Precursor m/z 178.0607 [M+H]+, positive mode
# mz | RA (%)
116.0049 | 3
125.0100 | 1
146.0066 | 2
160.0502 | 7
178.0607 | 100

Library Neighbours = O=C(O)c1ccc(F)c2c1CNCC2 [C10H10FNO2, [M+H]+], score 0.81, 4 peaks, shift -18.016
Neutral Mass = 177.0538
Candidate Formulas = C8H7N3O2 (-2.3 ppm)
Formula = C8H7N3O2
Smiles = Cc1c(C(=O)O)cnc2ccnn12
Instrument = Orbitrap ID-X
Collision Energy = NCE 15
